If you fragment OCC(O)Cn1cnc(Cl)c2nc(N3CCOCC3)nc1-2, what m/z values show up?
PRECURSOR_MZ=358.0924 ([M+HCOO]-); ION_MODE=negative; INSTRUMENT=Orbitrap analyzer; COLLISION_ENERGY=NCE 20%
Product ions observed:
mz: 44.9976 ab: 100, mz: 238.0483 ab: 29, mz: 252.0639 ab: 5, mz: 282.0742 ab: 20
